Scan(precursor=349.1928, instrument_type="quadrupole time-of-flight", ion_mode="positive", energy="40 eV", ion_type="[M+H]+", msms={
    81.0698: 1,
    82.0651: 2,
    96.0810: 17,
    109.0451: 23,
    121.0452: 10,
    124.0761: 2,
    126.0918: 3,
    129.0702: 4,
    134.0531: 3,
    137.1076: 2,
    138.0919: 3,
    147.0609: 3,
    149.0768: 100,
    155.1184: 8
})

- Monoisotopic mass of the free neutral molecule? 348.1849
- m/z 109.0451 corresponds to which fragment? C7H6F+
- Mass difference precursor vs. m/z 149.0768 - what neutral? C9H16N2O3
- Identify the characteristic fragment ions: 109.0451 = fluorobenzyl
- Elemental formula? C19H25FN2O3
- Propose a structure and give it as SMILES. CNC(=O)CC1(O)CCCN(C(=O)C2(c3cccc(F)c3)CCC2)C1
- State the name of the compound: 2-{1-[1-(3-fluorophenyl)cyclobutanecarbonyl]-3-hydroxypiperidin-3-yl}-N-methylacetamide
